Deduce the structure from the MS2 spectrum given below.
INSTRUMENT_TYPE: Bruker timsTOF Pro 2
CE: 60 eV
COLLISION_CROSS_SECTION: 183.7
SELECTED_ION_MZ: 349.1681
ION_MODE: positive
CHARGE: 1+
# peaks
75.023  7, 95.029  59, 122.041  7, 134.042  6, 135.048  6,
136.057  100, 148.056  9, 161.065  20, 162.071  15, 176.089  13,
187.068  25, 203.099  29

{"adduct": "[M+H]+", "formula": "C17H21FN4O3", "smiles": "CCOC(=O)NCC(=O)NC(C)c1cnn(-c2ccc(F)cc2)c1C", "name": "ethyl N-[({1-[1-(4-fluorophenyl)-5-methyl-1H-pyrazol-4-yl]ethyl}carbamoyl)methyl]carbamate"}
